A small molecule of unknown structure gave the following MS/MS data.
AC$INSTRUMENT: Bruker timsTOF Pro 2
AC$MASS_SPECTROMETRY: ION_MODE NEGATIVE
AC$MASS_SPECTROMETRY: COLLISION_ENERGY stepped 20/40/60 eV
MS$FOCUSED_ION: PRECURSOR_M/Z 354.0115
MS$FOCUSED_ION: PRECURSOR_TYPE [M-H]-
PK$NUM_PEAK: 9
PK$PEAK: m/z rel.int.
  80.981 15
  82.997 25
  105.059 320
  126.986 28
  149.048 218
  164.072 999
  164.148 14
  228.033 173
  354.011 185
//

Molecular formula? C14H13NO6S2. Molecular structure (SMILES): COC(=O)c1ccc(C)c(NS(=O)(=O)c2cc(C(=O)O)cs2)c1.
